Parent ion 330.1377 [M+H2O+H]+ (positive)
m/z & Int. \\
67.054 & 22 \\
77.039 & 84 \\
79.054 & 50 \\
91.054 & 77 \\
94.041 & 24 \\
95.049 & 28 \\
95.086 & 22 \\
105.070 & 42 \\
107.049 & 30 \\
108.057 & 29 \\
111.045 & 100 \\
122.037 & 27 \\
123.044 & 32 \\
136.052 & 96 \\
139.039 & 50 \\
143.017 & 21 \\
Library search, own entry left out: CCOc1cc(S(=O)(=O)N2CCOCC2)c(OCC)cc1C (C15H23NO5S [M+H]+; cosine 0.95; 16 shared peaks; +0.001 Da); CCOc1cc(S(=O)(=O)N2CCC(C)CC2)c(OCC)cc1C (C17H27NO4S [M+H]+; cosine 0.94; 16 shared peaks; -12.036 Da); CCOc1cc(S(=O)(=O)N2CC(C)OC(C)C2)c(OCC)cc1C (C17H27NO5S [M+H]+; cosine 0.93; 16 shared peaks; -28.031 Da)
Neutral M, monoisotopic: 311.1191
Possible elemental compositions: C15H21NO4S (+2.3 ppm), C18H18ClN3 (+3.0 ppm), C14H24Cl2FNO (-6.6 ppm), C15H22ClN3S (-7.8 ppm); 34 CHNOPSFCl formulas within 10 ppm
What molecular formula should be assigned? C15H21NO4S
For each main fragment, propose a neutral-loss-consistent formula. 139.039 C7H7O3+, 111.045 C6H7O2+, 91.054 C7H7+, 79.054 C6H7+, 77.039 C6H5+
Can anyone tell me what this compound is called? 3-{1-[3-(methoxymethyl)thiophene-2-carbonyl]piperidin-3-yl}propanoic acid
Top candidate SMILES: COCc1ccsc1C(=O)N1CCCC(CCC(=O)O)C1
Instrument: Bruker timsTOF Pro 2
Energy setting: 60 eV
CCS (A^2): 173.0
